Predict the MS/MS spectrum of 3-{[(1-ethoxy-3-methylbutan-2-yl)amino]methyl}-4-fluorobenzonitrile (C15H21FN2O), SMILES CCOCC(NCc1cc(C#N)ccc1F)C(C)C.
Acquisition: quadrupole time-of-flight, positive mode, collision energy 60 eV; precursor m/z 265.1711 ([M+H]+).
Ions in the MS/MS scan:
tall, over 30%: 107.030 [C7H4F+], 134.041 [C8H5FN+]
medium, 5 to 30%: 108.025
short, up to 5%: 81.015, 83.030
